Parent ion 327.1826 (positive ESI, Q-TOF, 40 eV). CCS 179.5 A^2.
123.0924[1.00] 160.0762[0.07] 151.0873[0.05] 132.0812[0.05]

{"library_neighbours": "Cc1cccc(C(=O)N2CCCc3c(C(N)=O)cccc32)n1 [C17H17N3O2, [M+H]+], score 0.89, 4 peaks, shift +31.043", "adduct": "[M+H]+", "neutral_mass": "326.1743", "candidate_formulas": "C16H27N2O3P (-1.9 ppm), C18H22N4O2 (+3.2 ppm), C18H30OS2 (+4.6 ppm), C13H28FN2O4P (-5.4 ppm), C13H22F4N4O (+7.2 ppm); 32 CHNOPSFCl formulas within 10 ppm", "formula": "C18H22N4O2", "fragments": "160.0762 C10H10NO+, 151.0873 C8H11N2O+, 132.0812 C9H10N+, 123.0924 C7H11N2+", "smiles": "Cc1nn(C)c(C)c1CC(=O)NCCN1C(=O)Cc2ccccc21"}
